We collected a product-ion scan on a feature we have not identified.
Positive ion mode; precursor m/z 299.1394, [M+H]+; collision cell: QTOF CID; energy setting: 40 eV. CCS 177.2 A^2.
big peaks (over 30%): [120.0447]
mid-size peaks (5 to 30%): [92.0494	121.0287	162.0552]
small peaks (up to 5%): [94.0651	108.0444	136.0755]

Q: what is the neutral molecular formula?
C17H18N2O3
Canonical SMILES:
CCOc1ccc(NC(=O)c2ccc(NC(C)=O)cc2)cc1
What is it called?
4-acetamido-N-(4-ethoxyphenyl)benzamide
